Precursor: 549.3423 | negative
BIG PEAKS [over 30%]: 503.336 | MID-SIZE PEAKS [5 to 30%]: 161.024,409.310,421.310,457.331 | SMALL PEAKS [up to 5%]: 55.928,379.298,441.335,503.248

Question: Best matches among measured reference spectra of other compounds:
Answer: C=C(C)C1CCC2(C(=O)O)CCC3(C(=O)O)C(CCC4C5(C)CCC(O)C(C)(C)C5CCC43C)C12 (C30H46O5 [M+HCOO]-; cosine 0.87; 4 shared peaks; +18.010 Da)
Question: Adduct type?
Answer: [M+HCOO]-
Question: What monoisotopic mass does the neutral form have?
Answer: 504.3451
Question: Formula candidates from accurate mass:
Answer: C24H41FN10O (-1.6 ppm), C30H48O6 (-2.0 ppm), C23H48N6O4S (-3.3 ppm), C22H48F3N4O3P (+4.9 ppm); 35 CHNOPSFCl formulas within 5 ppm
Question: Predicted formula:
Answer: C30H48O6
Question: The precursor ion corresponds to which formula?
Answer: C31H49O8-
Question: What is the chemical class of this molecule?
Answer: Prenol lipids / Triterpenoids
Question: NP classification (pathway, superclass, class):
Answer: Terpenoids > Triterpenoids
Question: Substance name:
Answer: arjungenin
Question: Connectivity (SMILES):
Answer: OC1C2C3=CCC4C5(C)CC(O)C(O)C(C)(CO)C5CCC4(C)C3(C)CCC2(C(=O)O)CCC1(C)C
Question: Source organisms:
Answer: Vochysia divergens, Terminalia engleri, Terminalia chebula, among others
Question: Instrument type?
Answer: Orbitrap ID-X, MSn scans merged into one pseudo-MS2
Question: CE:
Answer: merged NCE 15/20/40/60
